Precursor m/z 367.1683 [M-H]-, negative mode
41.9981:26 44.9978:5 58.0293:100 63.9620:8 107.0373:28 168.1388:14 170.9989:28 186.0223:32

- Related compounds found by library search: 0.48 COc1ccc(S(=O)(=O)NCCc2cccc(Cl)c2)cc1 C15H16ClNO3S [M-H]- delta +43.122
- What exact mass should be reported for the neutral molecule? 368.1770
- Neutral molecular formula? C18H28N2O4S
- Proposed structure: COc1ccc(S(=O)(=O)NCCC(=O)NC2CCCCCCC2)cc1
- Instrument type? Orbitrap ID-X
- Which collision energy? 60% (normalized)
